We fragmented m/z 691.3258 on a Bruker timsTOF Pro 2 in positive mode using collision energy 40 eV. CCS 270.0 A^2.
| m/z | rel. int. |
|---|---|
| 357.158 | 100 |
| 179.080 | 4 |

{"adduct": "[2M+Na]+", "neutral_mass": "334.1681", "formula": "C21H22N2O2", "groups": "amide; benzene ring", "name": "2-acetamido-N-({tetracyclo[6.6.2.0^{2,7}.0^{9,14}]hexadeca-2,4,6,9,11,13-hexaen-15-yl}methyl)acetamide", "smiles": "CC(=O)NCC(=O)NCC1CC2c3ccccc3C1c1ccccc12"}
